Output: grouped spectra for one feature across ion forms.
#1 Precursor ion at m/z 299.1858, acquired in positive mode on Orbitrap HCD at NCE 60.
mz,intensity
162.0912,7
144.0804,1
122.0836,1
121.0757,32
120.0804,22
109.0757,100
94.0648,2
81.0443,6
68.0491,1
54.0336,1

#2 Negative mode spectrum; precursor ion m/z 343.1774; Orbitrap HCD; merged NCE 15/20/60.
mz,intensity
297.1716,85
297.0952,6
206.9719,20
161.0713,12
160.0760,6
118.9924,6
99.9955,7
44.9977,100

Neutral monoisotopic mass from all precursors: 298.1785 from 299.1858 as [M+H]+; 298.1792 from 343.1774 as [M+HCOO]-.
FORMULA: C17H22N4O
FRAGMENTS: from the [M+HCOO]- precursor, 297.1716 C17H21N4O-, 161.0713 C9H9N2O-, 99.9955 C7O-
SMILES: O=C(C)Nc1cccc(C(C)NCc2cnc3n2CCC3)c1
